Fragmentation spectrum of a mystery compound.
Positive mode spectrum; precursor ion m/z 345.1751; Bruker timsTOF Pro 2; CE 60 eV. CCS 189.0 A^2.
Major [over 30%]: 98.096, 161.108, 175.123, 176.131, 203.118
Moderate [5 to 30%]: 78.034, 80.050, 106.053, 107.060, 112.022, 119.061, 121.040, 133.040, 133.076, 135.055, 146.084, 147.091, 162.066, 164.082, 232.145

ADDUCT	[M+H]+
FORMULA	C18H24N4OS
SMILES	Cc1ncc(CN(C)C(=O)c2ccc(N3CCC(C)CC3)nc2)s1
